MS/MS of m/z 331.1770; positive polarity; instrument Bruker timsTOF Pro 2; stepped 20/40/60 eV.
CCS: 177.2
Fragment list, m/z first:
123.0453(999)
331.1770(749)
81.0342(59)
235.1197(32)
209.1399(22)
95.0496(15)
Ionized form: [M+H]+
What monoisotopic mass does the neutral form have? 330.1692
Write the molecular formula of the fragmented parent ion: C17H23N4O3+
Which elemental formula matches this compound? C17H22N4O3
How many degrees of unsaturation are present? 9
Enter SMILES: Cc1cc(C(=O)N2CCC(c3cc(O)nc(N(C)C)n3)C2)c(C)o1
State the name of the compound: 2-(dimethylamino)-6-[1-(2,5-dimethylfuran-3-carbonyl)pyrrolidin-3-yl]pyrimidin-4-ol
